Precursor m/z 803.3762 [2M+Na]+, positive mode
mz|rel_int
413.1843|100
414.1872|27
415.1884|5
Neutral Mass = 390.1943
Formula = C24H26N2O3
Fragments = 413.1843 C24H26N2NaO3+
Instrument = Bruker timsTOF Pro 2
Collision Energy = 20/40/60 eV combined
Ccs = 288.9
